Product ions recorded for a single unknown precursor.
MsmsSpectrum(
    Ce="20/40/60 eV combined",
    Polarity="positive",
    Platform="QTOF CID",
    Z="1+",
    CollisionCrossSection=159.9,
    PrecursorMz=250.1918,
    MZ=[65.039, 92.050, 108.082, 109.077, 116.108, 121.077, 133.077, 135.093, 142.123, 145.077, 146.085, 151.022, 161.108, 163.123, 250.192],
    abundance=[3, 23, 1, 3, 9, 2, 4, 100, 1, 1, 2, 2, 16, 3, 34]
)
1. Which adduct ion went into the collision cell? [M+H]+
2. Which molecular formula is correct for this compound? C14H23N3O
3. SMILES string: CCC(CO)N1CCN(c2cccc(C)n2)CC1
4. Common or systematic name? 2-[4-(6-methylpyridin-2-yl)piperazin-1-yl]butan-1-ol
